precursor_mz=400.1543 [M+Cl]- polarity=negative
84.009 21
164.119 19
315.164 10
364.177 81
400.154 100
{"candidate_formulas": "C12H24F5N5O2 (-0.3 ppm), C20H23N5O2 (-0.8 ppm), C17H24FN5O3 (-3.9 ppm); 20 CHNOPSFCl formulas within 5 ppm", "formula": "C20H23N5O2", "groups": "amide, benzene ring, indole, piperidine, pyrazole", "smiles": "Cc1cc(C2CCCN(C(=O)Cn3cc(C(N)=O)c4ccccc43)C2)n[nH]1", "instrument": "Orbitrap ID-X", "collision_energy": "stepped or merged NCE 15/20/60"}
